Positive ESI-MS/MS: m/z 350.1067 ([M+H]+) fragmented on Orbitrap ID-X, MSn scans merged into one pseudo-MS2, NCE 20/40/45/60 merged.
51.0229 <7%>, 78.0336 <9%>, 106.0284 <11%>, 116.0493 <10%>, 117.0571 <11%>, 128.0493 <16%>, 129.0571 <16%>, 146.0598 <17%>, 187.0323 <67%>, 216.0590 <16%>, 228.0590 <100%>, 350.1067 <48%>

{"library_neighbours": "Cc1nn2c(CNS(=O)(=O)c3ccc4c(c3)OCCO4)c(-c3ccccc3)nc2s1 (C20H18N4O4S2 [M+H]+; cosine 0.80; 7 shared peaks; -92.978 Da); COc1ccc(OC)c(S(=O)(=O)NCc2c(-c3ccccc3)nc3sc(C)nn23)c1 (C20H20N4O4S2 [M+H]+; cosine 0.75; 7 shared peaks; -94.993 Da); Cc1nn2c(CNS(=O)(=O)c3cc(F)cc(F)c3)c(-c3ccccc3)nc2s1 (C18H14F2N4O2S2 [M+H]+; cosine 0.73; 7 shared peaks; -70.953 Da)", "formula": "C18H15N5OS", "fragments": "228.0590 C12H10N3S+; 216.0590 C11H10N3S+; 106.0284 C6H4NO+; 78.0336 C5H4N+", "smiles": "Cc1nn2c(CNC(=O)c3cccnc3)c(-c3ccccc3)nc2s1", "name": "N-({2-METHYL-6-PHENYLIMIDAZO[2,1-B][1,3,4]THIADIAZOL-5-YL}METHYL)PYRIDINE-3-CARBOXAMIDE"}
